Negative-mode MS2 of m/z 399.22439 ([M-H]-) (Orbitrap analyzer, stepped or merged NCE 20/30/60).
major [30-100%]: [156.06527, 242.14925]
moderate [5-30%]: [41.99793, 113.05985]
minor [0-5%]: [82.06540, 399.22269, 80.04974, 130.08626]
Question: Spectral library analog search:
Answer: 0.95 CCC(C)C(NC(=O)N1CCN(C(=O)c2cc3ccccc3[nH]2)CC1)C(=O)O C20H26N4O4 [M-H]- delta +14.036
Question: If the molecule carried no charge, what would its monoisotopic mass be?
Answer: 400.2322
Question: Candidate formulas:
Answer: C16H34F2N4O3S (-0.8 ppm), C18H32N4O6 (-1.3 ppm), C19H36N4OS2 (-3.5 ppm), C22H32N4OS (+5.0 ppm); 32 CHNOPSFCl formulas within 5 ppm
Question: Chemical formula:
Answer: C18H32N4O6
Question: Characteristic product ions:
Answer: 41.99793 = cyanate
Question: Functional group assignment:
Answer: carboxylic acid, urea, piperazine
Question: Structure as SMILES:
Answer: CCC(C)C(NC(=O)N1CCN(C(=O)NC(C(=O)O)C(C)CC)CC1)C(=O)O
